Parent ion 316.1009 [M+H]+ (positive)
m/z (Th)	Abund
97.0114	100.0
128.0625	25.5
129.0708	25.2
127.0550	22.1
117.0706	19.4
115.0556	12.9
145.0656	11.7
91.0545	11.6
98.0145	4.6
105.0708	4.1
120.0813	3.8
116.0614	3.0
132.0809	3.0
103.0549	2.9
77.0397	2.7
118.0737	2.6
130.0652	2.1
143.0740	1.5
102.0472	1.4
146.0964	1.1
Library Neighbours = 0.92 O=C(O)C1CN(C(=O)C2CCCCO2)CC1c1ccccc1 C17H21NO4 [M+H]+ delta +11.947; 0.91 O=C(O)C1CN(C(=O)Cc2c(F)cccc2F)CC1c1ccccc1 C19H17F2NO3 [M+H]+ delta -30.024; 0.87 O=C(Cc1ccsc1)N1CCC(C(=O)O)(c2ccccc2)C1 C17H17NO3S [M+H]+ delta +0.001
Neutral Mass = 315.0929
Formula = C17H17NO3S
Precursor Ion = C17H18NO3S+
Smiles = C1(C(=O)O)CN(C(=O)Cc2ccsc2)CC1c1ccccc1
Name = rac-(3R,4R)-4-phenyl-1-[2-(thiophen-3-yl)acetyl]pyrrolidine-3-carboxylic acid
Instrument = Bruker timsTOF Pro 2
Collision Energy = 60 eV
Ccs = 173.6
